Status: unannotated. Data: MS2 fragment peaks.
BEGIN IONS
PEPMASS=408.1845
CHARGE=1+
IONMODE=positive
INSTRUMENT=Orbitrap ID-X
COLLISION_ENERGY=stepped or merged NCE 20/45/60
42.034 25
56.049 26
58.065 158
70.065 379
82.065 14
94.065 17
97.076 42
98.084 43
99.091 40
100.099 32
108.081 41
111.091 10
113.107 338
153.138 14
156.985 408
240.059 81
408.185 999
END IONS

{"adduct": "[M+H]+", "formula": "C21H27ClFN3O2", "groups": "amide; tertiary amine; benzene ring; piperidine; piperazine; aryl fluoride; aryl chloride", "smiles": "CN1CCN(CC#CCOC2CCN(C(=O)c3c(F)cccc3Cl)CC2)CC1"}
